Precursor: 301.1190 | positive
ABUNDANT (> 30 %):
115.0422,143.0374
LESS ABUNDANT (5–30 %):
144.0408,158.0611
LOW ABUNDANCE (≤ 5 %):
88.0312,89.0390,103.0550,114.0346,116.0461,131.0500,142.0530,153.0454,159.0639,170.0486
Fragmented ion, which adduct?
[M+H]+
Uncharged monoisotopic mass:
300.1110
Formula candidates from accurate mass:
C9H22ClN4O3P (-0.3 ppm), C16H22ClFS (+0.8 ppm), C16H16N2O4 (+2.4 ppm), C19H15F3 (-2.9 ppm); 42 CHNOPSFCl formulas within 10 ppm
Formula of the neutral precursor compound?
C16H16N2O4
Major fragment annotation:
158.0611 C10H8NO+; 143.0374 C9H5NO+; 115.0422 C8H5N+
Degree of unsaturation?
10
Output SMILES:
O(C)c1nc(C(=O)NCC2(C(=O)O)CC2)cc2ccccc12
Which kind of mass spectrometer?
Bruker timsTOF Pro 2
Collision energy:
60 eV
CCS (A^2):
169.7
